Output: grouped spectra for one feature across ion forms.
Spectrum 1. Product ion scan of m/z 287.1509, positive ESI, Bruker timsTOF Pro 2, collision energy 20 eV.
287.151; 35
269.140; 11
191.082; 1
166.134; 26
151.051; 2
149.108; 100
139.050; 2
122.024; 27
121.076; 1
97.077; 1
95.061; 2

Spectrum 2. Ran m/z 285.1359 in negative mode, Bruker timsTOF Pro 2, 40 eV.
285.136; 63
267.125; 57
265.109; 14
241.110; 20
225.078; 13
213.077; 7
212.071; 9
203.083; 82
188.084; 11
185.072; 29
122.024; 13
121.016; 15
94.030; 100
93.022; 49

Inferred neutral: 286.1436 from 287.1509 as [M+H]+; 286.1432 from 285.1359 as [M-H]-
Which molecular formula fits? C15H18N4O2. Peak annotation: from the [M-H]- precursor, 267.125 C15H15N4O-; 241.110 C13H13N4O-; 203.083 C11H11N2O2-; 185.072 C11H9N2O-; 94.030 C5H4NO-. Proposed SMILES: c1ccc(C(=O)N2CCCCC2c2ccnn2C)c(=O)[nH]1.
